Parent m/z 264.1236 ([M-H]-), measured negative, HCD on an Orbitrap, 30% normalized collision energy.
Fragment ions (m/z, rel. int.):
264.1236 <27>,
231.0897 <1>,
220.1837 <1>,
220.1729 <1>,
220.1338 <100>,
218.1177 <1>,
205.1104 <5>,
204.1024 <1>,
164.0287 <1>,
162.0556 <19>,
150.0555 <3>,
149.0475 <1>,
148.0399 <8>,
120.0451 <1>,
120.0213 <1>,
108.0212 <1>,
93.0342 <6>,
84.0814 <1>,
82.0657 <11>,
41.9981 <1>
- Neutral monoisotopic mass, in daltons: 265.1314
- Any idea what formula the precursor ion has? C14H18NO4-
- Fragment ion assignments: 220.1338 C13H18NO2-; 205.1104 C12H15NO2-; 162.0556 C9H8NO2-; 148.0399 C8H6NO2-; 93.0342 C6H5O-; 82.0657 C5H8N-
- Which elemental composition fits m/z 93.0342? C6H5O-
- From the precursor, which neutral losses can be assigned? CO2 (carbon dioxide) to 220.1338
- State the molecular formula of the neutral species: C14H19NO4
- Number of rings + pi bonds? 6
- Chemical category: Amino acids, peptides, and analogues
- Functional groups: carboxylic acid, amide, methoxy, benzene ring
- Best-matching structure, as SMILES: COc1ccc(C(=O)NC(CC(C)C)C(=O)O)cc1
